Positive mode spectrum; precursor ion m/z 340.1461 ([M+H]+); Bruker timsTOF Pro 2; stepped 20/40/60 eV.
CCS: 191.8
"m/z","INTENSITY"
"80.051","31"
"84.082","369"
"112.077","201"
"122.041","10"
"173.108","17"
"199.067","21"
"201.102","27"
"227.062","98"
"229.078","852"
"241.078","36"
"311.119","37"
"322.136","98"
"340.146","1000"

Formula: C19H18FN3O2
Smiles: O=C(Nc1ccc2nc(-c3ccc(F)cc3)oc2c1)C1CCCNC1
